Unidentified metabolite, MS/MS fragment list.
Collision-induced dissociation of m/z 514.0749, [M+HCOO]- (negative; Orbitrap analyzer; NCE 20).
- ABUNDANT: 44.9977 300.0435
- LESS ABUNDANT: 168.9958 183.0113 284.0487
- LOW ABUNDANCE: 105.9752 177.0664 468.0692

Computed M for [M+HCOO]-: 514.0749 - 44.9982 = 469.0767
formula_candidates=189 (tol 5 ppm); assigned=C22H19N3O5S2; error=+0.2 ppm; rdbe=15
Annotated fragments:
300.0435 C14H10N3O3S-, loss of C9H10O4S
284.0487 C14H10N3O2S-, loss of C9H10O5S
183.0113 C8H7O3S-, loss of C15H13N3O4S
168.9958 C7H5O3S-, loss of C16H15N3O4S
105.9752 C5NS-, loss of C18H20N2O7S
Assigned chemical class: Benzimidazoles
Hence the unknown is COc1cc2ncn(-c3cc(OCc4ccccc4S(C)(=O)=O)c(C#N)s3)c2cc1OC, corresponding to C22H19N3O5S2.
